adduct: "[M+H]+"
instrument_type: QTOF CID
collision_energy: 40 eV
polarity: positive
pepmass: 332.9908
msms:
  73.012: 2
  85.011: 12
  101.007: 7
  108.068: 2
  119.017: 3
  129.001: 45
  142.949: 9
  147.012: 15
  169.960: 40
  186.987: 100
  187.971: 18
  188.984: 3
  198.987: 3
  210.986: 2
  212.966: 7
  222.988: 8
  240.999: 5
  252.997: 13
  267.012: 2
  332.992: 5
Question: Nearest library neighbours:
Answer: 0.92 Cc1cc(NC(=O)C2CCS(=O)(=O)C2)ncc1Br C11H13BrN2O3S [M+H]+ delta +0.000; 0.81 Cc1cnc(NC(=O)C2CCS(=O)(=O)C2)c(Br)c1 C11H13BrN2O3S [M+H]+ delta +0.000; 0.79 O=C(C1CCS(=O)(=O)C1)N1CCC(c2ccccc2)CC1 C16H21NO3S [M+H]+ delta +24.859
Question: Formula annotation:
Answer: C11H13BrN2O3S
Question: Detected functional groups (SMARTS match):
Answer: amide, sulfone, pyridine, aryl bromide
Question: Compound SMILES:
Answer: Cc1nc(NC(=O)C2CCS(=O)(=O)C2)ccc1Br
